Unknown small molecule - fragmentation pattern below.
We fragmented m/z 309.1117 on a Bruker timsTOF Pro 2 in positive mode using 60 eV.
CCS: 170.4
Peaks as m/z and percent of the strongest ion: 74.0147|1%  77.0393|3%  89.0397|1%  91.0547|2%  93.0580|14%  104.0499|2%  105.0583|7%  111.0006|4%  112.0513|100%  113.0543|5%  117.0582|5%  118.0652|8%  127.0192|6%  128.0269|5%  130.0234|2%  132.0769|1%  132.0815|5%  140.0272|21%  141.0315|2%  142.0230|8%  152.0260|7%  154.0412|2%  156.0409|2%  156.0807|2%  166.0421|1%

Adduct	[M+H]+
Diagnostic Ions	77.0393 = phenyl
Formula	C14H17ClN4O2
Rdbe	8
Smiles	CCCN(C(=O)Cn1ncn(C)c1=O)c1ccc(Cl)cc1
Name	N-(4-chlorophenyl)-2-(4-methyl-5-oxo-4,5-dihydro-1H-1,2,4-triazol-1-yl)-N-propylacetamide
